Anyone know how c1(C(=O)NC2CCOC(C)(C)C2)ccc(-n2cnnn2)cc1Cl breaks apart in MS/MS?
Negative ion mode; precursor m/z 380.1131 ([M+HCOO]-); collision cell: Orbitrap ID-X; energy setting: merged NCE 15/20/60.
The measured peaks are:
44.9977 / 16
115.0297 / 9
151.0064 / 64
306.1012 / 3
334.1073 / 100 <C15H17ClN5O2->
